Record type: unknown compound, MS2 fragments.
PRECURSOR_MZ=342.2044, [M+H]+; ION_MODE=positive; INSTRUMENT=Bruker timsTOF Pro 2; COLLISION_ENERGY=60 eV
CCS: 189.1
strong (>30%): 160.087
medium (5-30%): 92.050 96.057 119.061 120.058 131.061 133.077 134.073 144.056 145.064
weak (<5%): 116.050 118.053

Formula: C17H23N7O
Smiles: C(C)(C)n1cnnc1CCNC(=O)c1cc(C)nc2c1c(C)nn2C
